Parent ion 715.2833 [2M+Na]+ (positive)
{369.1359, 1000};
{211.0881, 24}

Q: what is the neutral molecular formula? C17H22N4O2S. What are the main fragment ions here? 369.1359 C17H22N4NaO2S+. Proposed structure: CCN(CC)C(=O)C1CSCN1C(=O)Cc1cn2ccccc2n1. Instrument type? Bruker timsTOF Pro 2. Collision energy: 20/40/60 eV combined. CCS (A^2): 246.4.
